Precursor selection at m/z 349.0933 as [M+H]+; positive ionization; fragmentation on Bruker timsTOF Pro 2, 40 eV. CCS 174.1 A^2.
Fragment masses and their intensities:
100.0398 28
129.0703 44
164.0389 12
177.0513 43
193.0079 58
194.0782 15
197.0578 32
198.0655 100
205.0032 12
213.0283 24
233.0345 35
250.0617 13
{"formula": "C15H16ClF3N2O2", "smiles": "CNC(=O)CC(=O)NCC1(c2cc(C(F)(F)F)ccc2Cl)CC1"}
